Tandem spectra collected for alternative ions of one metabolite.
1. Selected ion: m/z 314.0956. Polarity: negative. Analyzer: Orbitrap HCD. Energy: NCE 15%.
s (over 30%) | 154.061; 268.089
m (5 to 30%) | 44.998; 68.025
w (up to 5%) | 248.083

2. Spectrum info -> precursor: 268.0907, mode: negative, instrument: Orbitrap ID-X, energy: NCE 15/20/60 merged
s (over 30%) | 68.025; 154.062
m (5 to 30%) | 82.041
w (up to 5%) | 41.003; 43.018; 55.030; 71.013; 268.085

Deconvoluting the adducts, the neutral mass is 269.0974 from 314.0956 as [M+HCOO]-, 269.0980 from 268.0907 as [M-H]-.
formula: C12H13F2N3O2
fragments: from the [M+HCOO]- precursor, 268.089 C12H12F2N3O2-; 154.061 C6H8N3O2-; 68.025 C2H2N3-
smiles: CC(O)C(O)(Cn1cncn1)c1ccc(F)cc1F
